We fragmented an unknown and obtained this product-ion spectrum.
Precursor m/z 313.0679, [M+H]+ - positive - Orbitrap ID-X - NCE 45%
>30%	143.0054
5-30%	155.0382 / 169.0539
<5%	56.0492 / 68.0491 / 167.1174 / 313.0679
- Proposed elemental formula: C13H14ClFN4S
- Suggested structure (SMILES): Fc1cccc(Cl)c1CN1CCN(c2cnsn2)CC1
- Assigned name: 1-[(2-chloro-6-fluorophenyl)methyl]-4-(1,2,5-thiadiazol-3-yl)piperazine
